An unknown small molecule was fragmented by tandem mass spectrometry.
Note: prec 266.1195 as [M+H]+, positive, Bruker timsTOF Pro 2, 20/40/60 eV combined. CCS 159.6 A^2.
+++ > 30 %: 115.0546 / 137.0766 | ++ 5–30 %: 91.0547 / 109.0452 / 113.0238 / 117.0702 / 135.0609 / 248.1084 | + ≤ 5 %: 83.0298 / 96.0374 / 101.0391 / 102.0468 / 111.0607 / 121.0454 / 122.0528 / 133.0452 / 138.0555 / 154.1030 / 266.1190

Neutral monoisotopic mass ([M+H]+): 266.1195 - 1.0073 = 265.1122 Da
Note: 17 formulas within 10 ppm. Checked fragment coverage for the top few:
C14H16FNO3 +3.0 ppm, 100%
C8H17FN5O2P +6.9 ppm, 95%
C7H13F2N7O2 +8.8 ppm, 96%
The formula C14H16FNO3 best accounts for the observed fragments, at +3.0 ppm and RDBE 7.
Assign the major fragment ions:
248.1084 C14H15FNO2+, loss of water (H2O)
137.0766 C9H10F+, loss of C5H7NO3
117.0702 C9H9+, loss of C5H8FNO3
115.0546 C9H7+, loss of C5H10FNO3
91.0547 C7H7+, loss of C7H10FNO3; benzyl/tropylium
Fragment-to-structure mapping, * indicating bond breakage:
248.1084 *C(=O)C1CC1C(=O)NCCc1ccc(F)cc1C
137.0766 *CCc1ccc(F)cc1C
117.0702 *CCc1ccc(*)cc1C
115.0546 *CCc1ccc(*)cc1C
Result: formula C14H16FNO3, SMILES Cc1cc(F)ccc1CCNC(=O)C1CC1C(=O)O
Similar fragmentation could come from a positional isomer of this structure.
